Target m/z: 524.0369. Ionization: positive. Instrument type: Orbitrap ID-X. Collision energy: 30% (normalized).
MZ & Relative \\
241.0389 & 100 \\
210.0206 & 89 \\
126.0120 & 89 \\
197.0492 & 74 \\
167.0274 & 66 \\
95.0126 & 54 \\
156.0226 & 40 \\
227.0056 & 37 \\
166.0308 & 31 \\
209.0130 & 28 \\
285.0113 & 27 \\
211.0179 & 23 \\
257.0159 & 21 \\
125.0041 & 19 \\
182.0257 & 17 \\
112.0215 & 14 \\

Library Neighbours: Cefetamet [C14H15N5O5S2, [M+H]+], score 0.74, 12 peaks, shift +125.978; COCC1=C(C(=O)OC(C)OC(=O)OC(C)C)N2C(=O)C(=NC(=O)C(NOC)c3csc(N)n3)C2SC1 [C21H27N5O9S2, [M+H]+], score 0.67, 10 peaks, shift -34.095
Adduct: [M+H]+
Neutral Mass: 523.0290
Formula: C19H17N5O7S3
Precursor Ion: C19H18N5O7S3+
Rdbe: 14
Class: Beta lactams
Name: Ceftiofur
Smiles: OC(=O)C1=C(CSC(=O)c2ccco2)CSC2C(NC(=O)C(=NOC)c3csc(N)n3)C(=O)N12
